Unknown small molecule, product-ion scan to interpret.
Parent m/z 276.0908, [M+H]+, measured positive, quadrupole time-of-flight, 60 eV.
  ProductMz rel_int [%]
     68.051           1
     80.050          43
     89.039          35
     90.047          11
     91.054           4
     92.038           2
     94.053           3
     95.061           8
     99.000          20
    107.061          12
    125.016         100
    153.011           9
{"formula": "C14H14ClN3O", "smiles": "Cc1ccc(Cl)cc1C(=O)N1CCc2nc[nH]c2C1", "name": "5-(5-chloro-2-methylbenzoyl)-3H,4H,5H,6H,7H-imidazo[4,5-c]pyridine"}
